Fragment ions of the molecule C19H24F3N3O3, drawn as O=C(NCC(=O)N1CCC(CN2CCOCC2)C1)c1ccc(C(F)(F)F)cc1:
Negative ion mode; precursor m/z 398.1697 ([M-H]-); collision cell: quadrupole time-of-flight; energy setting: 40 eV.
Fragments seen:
strong (>30%): 145.027 [C7H4F3-] 184.038 [C9H5F3N-] 228.028 [C10H5F3NO2-]
medium (5-30%): 200.033 [C9H5F3NO-] 398.168 [C19H23F3N3O3-]
weak (<5%): 144.025 164.031 [C9H4F2N-] 252.135 [C12H18N3O3-]
CCS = 200.9
